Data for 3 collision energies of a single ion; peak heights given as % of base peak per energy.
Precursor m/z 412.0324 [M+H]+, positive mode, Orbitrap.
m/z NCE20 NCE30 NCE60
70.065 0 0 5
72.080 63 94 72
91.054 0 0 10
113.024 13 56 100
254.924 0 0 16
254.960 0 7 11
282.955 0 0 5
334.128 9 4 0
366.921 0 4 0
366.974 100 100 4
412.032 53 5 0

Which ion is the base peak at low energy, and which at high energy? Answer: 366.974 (C14H12BrN2O3S+) and 113.024 (C5H5O3+), respectively.
Major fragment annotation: 366.974 C14H12BrN2O3S+; 254.960 C9H8BrN2S+; 254.924 C8H4BrN2OS+; 113.024 C5H5O3+; 72.080 C4H10N+. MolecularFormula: C16H18BrN3O3S. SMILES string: O=C(C1=COCCO1)N(CCN(C)C)c1nc2ccc(Br)cc2s1.
